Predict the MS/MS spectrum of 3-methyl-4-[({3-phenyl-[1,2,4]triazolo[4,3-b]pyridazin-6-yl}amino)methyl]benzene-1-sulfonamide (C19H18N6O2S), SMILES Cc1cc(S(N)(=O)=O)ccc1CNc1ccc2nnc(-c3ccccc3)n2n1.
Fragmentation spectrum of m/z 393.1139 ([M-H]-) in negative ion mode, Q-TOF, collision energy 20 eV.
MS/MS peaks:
m/z, Abund
182.0288, 0.08
195.0677, 0.76
197.0391, 0.07
210.0792, 0.11
312.1255, 0.04
366.1043, 0.04
393.1144, 1.00
CCS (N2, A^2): 190.7
